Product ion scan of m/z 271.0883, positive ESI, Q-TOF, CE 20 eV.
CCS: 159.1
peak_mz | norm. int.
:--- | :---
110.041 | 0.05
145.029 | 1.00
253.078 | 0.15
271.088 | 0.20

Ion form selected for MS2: [M+H]+
Monoisotopic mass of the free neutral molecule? 270.0805
Which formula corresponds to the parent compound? C15H11FN2O2
Product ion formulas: 253.078 C15H10FN2O+; 145.029 C9H5O2+; 110.041 C6H5FN+
Notes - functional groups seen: amide, benzene ring, pyridine, furan, aryl fluoride
Structure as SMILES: O=C(NCc1ncccc1F)c1coc2ccccc12
